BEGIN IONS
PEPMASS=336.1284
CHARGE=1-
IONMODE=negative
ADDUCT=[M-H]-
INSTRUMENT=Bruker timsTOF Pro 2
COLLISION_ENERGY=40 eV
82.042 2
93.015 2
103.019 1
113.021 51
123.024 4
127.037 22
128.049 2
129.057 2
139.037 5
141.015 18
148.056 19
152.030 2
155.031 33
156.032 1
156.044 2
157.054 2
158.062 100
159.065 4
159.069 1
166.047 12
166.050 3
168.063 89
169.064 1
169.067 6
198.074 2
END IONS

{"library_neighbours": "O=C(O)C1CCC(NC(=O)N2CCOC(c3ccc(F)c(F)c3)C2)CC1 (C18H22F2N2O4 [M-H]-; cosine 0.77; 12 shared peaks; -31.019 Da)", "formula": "C15H17F2N5O2", "smiles": "Cn1ncnc1CNC(=O)N1CCOC(c2ccc(F)c(F)c2)C1"}
